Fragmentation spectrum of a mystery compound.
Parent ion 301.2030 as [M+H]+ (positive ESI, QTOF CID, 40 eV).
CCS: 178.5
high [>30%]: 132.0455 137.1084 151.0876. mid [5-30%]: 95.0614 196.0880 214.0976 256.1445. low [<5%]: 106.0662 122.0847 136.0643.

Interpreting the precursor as [M+H]+ gives M = 301.2030 - 1.0073, i.e. 300.1957 Da.
10 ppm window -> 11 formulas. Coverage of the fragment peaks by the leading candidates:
C14H25FN4O2 -1.4 ppm, 57%
C17H24N4O +2.4 ppm, 98%
C15H29N2O2P -3.1 ppm, 57%
C10H21FN10 +7.5 ppm, 36%
C14H28N4OS -8.9 ppm, 57%
best_formula=C17H24N4O ppm_error=+2.4 rdbe=8
Peak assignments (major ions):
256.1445 C15H18N3O+, loss of dimethylamine or ethylamine (C2H7N)
214.0976 C12H12N3O+, loss of C5H13N
151.0876 C8H11N2O+, loss of C9H14N2
137.1084 C8H13N2+, loss of C9H12N2O
132.0455 C8H6NO+, loss of C9H19N3
Annotated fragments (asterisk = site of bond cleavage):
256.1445 *Cc1ccccc1NC(=O)c1cc(C(C)C)n(C)n1
214.0976 *Cc1ccccc1NC(=O)c1cc(*)n(C)n1
151.0876 *C(=O)c1cc(C(C)C)n(C)n1
137.1084 *CNCc1ccccc1N*
With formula C17H24N4O, the structure that explains the spectrum is CCNCc1ccccc1NC(=O)c1cc(C(C)C)n(C)n1.
